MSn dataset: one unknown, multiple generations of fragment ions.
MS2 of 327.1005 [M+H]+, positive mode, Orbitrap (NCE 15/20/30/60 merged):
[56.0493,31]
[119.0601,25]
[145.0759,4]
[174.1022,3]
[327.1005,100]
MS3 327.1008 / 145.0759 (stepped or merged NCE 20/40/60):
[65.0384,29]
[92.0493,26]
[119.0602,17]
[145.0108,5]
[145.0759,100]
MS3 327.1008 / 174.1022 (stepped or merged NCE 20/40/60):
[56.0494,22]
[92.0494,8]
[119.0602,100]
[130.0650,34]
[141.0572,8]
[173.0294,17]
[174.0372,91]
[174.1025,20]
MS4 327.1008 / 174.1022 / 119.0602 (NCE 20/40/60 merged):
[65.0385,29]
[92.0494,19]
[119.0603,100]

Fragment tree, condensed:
C17H16ClN4O+, minus C8H7ClN2O gives C9H9N2+
C17H16ClN4O+, minus C7H4ClNO gives C10H12N3+, minus C3H5N gives C7H7N2+
- Formula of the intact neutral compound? C17H15ClN4O
- Candidate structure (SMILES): c1cccc2ncn(C3CN(C(=O)Nc4cccc(Cl)c4)C3)c12
